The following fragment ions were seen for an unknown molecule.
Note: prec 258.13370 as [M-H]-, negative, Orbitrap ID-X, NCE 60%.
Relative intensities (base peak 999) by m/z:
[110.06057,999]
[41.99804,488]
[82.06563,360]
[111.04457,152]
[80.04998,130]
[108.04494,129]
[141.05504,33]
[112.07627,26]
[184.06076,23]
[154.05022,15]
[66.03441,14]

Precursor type [M-H]-; M(neutral) = 258.13370 + 1.0073 = 259.1410 Da.
At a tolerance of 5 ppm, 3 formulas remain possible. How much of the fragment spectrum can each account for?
C13H22FNOS +1.4 ppm, 91%
C12H21NO5 -3.8 ppm, 100%
C8H17F4N5 -4.0 ppm, 15%
Discriminating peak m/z 111.04457: C12H21NO5 explains as C6H7O2-; C13H22FNOS has no candidate.
Final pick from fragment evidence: C12H21NO5, at -3.8 ppm, RDBE 3.
Fragment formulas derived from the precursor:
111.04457 C6H7O2-, loss of C6H13NO3
110.06057 C6H8NO-, loss of C6H12O4
82.06563 C5H8N-, loss of C7H12O5
80.04998 C5H6N-, loss of C7H14O5
41.99804 CNO-, loss of C11H20O4; cyanate
The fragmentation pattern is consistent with CC(C)(C)OC(=O)NC(C(=O)O)C1CCOCC1, formula C12H21NO5.
